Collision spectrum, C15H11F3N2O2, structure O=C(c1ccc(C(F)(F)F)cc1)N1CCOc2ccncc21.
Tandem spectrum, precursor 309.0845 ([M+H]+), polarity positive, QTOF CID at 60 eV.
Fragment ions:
above 30% of base peak: 145.027 [C7H4F3+] | 5-30%: 135.056 173.021 [C8H4F3O+] 95.034 109.052 [C6H7NO+] 80.050 [C5H6N+] | below 5%: 121.040 [C6H5N2O+] 94.029 [C5H4NO+] 126.028 [C7H4F2+] 125.020 173.033
Collision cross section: 168.8
